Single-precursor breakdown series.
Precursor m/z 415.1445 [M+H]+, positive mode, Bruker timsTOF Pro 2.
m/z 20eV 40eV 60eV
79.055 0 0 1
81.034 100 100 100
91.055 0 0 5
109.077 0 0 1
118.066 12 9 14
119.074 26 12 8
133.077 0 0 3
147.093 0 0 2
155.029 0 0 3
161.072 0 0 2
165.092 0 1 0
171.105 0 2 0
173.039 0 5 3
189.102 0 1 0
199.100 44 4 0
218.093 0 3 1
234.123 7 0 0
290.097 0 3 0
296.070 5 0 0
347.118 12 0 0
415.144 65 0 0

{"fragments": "347.118 C16H19N4O3S+; 119.074 C8H9N+; 118.066 C8H8N+; 81.034 C5H5O+", "formula": "C20H22N4O4S", "smiles": "Cc1nn(CC(=O)NCc2ccco2)c(C)c1S(=O)(=O)N1CCc2ccccc21"}
